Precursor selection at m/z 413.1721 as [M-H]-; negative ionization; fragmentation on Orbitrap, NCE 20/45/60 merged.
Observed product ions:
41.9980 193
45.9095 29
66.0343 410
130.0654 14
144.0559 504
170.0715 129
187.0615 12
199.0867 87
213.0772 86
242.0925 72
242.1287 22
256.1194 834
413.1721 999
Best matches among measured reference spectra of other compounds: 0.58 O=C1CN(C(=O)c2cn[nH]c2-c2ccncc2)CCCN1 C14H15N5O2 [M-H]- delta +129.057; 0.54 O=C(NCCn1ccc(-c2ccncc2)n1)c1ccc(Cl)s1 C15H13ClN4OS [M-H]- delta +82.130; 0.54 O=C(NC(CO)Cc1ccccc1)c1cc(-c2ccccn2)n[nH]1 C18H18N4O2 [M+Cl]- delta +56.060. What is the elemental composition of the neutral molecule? C23H22N6O2. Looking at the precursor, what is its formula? C23H21N6O2-. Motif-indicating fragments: 41.9980 = cyanate. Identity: 2-(1H-INDOL-3-YL)-1-{4-[5-(PYRIDIN-4-YL)-1H-PYRAZOLE-3-CARBONYL]PIPERAZIN-1-YL}ETHAN-1-ONE. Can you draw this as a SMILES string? O=C(Cc1c[nH]c2ccccc12)N1CCN(C(=O)c2cc(-c3ccncc3)n[nH]2)CC1.
